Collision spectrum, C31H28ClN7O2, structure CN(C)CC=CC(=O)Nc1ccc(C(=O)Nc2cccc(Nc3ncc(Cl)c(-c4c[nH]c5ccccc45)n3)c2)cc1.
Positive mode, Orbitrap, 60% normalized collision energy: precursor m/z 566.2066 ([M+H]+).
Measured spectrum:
- > 30 %: 82.065 [C5H8N+] 84.081 [C5H10N+] 112.076 [C6H10NO+] 120.044 [C7H6NO+] 158.060 [C10H8NO+] 186.055 [C11H8NO2+]
- 5–30 %: 94.065 [C6H8N+] 130.065 [C9H8N+] 336.102
- ≤ 5 %: 69.033 [C4H5O+] 132.081 [C9H10N+] 160.076 [C10H10NO+]
